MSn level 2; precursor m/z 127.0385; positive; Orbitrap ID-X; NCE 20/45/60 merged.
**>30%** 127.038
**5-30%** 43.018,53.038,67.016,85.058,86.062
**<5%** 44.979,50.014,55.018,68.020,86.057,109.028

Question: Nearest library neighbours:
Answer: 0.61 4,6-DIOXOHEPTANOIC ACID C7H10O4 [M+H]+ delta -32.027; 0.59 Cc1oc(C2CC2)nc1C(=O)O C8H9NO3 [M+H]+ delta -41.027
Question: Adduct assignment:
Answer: [M+H]+
Question: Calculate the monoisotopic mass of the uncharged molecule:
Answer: 126.0317
Question: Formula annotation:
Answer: C6H6O3
Question: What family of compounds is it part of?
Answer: Organoheterocyclic compounds > Pyrans > Pyranones and derivatives
Question: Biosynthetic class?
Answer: Polyketides; Cyclic polyketides; 4-pyrone derivatives
Question: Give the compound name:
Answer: MALTOL
Question: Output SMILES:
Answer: Cc1occc(=O)c1O
Question: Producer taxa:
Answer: Passiflora incarnata, Cercidiphyllum japonicum, Abies sibirica, among others
